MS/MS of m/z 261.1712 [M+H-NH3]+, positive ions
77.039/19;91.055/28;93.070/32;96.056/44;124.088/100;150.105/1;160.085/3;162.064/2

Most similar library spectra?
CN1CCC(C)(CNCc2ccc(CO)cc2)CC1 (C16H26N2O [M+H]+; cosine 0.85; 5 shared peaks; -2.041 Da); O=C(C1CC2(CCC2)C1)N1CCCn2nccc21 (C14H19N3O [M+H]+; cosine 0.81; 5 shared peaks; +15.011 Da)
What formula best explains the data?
C14H23N5O
Which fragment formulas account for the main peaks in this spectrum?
124.088 C6H10N3+, 96.056 C4H6N3+, 93.070 C7H9+
Connectivity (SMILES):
CCn1nc(C)c(CNC(=O)C2CC3CC(N)C3C2)n1
Which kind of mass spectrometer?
Bruker timsTOF Pro 2
Energy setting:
40 eV
Collision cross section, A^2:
164.0
